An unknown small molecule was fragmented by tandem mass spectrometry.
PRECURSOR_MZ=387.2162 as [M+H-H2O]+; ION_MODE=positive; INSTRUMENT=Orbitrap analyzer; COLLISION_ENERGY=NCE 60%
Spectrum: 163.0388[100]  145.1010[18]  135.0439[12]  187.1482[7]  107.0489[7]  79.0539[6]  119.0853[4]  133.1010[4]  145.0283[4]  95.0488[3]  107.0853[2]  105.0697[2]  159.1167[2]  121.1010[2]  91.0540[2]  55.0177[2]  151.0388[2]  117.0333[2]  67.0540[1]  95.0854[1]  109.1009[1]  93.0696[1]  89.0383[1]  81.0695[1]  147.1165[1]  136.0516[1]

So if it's [M+H-H2O]+, the molecule itself is 387.2162 + 17.0033 = 404.2195 Da.
Note: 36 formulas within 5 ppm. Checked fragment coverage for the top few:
C21H34F2O3S -0.5 ppm, 98%
C23H32O6 -1.0 ppm, 100%
C17H33N4O5P +1.6 ppm, 98%
C16H32N6O4S -2.7 ppm, 98%
C16H29FN6O5 +2.8 ppm, 98%
C23H32O6 explains the most fragment signal, so it is taken as the formula (-1.0 ppm, 8 rings plus double bonds).
Assign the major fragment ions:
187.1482 C14H19+, loss of C9H12O5
163.0388 C9H7O3+, loss of C14H24O2
145.1010 C11H13+, loss of C12H18O5
145.0283 C9H5O2+, loss of C14H26O3
135.0439 C8H7O2+, loss of C15H24O3
133.1010 C10H13+, loss of C13H18O5
119.0853 C9H11+, loss of C14H20O5
107.0489 C7H7O+, loss of C16H24O4
79.0539 C6H7+, loss of C17H24O5
Which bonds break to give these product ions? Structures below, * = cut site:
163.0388 *Cc1c(O)cc(CO)c(C=O)c1*
Solution: Mer NF5003B (C23H32O6), SMILES CC1CCC2C(C)(C)C(O)C(O)CC2(C)C12Cc1c(O)cc(CO)c(C=O)c1O2.
Chemical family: Benzofurans
